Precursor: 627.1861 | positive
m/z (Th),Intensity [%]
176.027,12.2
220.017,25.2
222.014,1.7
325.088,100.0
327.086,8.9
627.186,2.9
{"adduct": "[2M+Na]+", "formula": "C17H18O3S", "smiles": "Cc1ccc(CS(=O)Cc2cccc3c2OCCO3)cc1", "instrument": "Bruker timsTOF Pro 2", "collision_energy": "stepped 20/40/60 eV", "ccs": "236.2"}
